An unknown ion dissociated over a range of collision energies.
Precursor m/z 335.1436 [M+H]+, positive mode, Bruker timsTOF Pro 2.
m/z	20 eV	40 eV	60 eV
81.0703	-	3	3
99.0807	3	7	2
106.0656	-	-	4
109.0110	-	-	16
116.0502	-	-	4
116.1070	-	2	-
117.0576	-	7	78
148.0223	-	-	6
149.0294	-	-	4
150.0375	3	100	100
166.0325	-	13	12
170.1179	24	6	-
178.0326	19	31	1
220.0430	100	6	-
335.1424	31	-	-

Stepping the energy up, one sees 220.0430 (C11H10NO2S+) lose its lead to 150.0375 (C8H8NS+).
Q: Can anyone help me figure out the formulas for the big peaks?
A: 220.0430 C11H10NO2S+, 178.0326 C9H8NOS+, 170.1179 C9H16NO2+, 166.0325 C8H8NOS+, 150.0375 C8H8NS+, 117.0576 C8H7N+, 109.0110 C6H5S+
Q: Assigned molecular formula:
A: C17H22N2O3S
Q: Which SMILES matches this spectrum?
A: CC(NC(=O)CCN1C(=O)CSc2ccccc21)C1CCCO1
